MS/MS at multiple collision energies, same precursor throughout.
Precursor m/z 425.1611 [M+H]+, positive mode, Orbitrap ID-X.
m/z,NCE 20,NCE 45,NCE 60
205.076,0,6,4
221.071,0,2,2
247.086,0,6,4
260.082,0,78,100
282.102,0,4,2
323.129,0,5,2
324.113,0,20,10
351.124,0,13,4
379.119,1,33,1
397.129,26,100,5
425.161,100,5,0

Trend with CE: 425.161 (C25H21N4O3+) dominant early, 260.082 (C16H10N3O+) dominant late.
What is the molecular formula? C25H20N4O3
Structure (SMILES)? CCOC(=O)c1cccc(NC(=O)c2cnc(-c3ccccc3)nc2-c2ccncc2)c1
Proposed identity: ETHYL 3-[2-PHENYL-4-(PYRIDIN-4-YL)PYRIMIDINE-5-AMIDO]BENZOATE
